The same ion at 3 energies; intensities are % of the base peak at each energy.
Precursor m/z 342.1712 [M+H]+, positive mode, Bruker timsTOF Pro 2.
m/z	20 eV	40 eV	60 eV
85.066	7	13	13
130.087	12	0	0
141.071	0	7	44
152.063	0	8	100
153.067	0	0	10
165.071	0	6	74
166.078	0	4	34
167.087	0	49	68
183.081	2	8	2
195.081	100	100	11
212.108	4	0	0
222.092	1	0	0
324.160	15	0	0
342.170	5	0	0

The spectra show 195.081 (C14H11O+) as the strongest signal at low energy, with 152.063 (C12H8+) taking its place at high energy.
What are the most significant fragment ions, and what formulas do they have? 324.160 C20H22NO3+, 195.081 C14H11O+, 167.087 C13H11+, 166.078 C13H10+, 165.071 C13H9+, 152.063 C12H8+, 141.071 C11H9+, 130.087 C6H12NO2+
Proposed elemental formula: C20H23NO4
Identify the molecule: 2-[(naphthalen-2-yl)methyl]-3-[(oxan-2-yl)formamido]propanoic acid
Elucidated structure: N(CC(Cc1ccc2ccccc2c1)C(=O)O)C(=O)C1CCCCO1
